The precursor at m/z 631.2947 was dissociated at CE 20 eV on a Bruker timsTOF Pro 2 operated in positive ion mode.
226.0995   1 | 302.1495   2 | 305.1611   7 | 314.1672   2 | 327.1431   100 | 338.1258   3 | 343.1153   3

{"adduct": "[2M+Na]+", "formula": "C15H20N4O3", "rdbe": "8", "smiles": "CC(O)CNC(=O)NCC(C)c1nc(-c2ccccc2)no1"}
